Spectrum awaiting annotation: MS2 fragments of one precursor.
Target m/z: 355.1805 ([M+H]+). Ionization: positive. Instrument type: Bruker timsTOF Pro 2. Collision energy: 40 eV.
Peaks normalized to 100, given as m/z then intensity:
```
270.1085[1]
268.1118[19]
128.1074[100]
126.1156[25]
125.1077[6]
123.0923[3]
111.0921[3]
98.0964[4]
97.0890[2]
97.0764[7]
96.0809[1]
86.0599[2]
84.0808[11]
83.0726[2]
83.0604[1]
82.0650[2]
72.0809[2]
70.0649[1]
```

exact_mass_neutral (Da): 354.1726. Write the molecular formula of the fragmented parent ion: C16H27N4O3S+. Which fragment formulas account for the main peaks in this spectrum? 268.1118 C12H18N3O2S+, 128.1074 C7H14NO+, 126.1156 C7H14N2+. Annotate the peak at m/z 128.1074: C7H14NO+. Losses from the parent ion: C4H9NO (morpholine) to 268.1118. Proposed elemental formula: C16H26N4O3S. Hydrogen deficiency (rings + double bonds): 6. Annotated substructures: tertiary amine, sulfonamide, pyridine, piperazine, morpholine. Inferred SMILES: CC(CN1CCOCC1)N1CCN(S(=O)(=O)c2cccnc2)CC1. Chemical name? 4-{2-[4-(pyridine-3-sulfonyl)piperazin-1-yl]propyl}morpholine.
